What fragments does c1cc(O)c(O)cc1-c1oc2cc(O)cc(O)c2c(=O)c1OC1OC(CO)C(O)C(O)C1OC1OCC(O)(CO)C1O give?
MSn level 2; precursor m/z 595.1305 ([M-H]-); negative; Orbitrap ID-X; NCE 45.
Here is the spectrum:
INTENSE [> 30 %] at m/z 300.026.
MODERATE [5–30 %] at m/z 255.029 271.024 301.034.
FAINT [≤ 5 %] at m/z 151.004 178.999.
